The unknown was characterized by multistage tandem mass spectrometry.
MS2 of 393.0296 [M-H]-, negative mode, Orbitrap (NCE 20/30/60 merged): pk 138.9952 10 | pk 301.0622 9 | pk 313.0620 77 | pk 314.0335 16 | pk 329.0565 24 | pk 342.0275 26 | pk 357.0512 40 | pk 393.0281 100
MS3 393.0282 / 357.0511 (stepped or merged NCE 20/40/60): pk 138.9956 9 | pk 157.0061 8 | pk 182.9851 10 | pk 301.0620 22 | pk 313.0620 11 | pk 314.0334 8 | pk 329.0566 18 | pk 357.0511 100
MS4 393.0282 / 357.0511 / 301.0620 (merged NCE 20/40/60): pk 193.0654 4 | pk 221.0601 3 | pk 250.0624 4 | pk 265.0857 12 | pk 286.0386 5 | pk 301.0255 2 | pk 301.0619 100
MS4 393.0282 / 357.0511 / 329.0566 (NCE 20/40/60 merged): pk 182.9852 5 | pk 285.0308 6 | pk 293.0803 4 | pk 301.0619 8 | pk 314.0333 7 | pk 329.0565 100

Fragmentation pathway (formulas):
C19H15Cl2O5-, minus ClH gives C19H14ClO5-, minus C2O2 gives C17H14ClO3-
C19H15Cl2O5-, minus ClH gives C19H14ClO5-, minus CO gives C18H14ClO4-
- what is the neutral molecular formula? C19H16Cl2O5
- Predicted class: Phenylpropanoids and polyketides / Depsides and depsidones
- Structure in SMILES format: CC=C(C)c1c(Cl)c(O)c(C)c2c1Oc1cc(O)c(Cl)c(C)c1C(=O)O2
- Compound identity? Ustin II
